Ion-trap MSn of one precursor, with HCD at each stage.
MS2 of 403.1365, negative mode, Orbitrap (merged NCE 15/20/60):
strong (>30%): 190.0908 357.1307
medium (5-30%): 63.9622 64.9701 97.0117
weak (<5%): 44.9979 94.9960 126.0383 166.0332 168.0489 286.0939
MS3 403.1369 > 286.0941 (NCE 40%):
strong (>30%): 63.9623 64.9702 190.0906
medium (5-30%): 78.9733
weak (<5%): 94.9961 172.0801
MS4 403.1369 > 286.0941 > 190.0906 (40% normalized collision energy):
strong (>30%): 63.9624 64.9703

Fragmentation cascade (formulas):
C17H27N2O5S2- -(C4H7NO3)-> C13H20NO2S2- -(C5H4S)-> C8H16NO2S-
- which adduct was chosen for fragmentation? [M+HCOO]-
- Elemental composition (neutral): C16H26N2O3S2
- What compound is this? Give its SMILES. CC(=O)NCCc1ccc(S(=O)(=O)NC2CCCCCCC2)s1
